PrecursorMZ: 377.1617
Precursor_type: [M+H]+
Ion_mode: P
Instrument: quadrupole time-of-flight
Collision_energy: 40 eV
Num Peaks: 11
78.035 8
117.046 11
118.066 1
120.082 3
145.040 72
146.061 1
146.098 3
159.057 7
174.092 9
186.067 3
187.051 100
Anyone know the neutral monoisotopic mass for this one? 376.1535. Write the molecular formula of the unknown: C21H20N4O3. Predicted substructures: amide, lactam, benzene ring, pyridine. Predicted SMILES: Cc1ccc(N2CCC(NC(=O)c3c(-c4ccccn4)noc3C)C2=O)cc1.
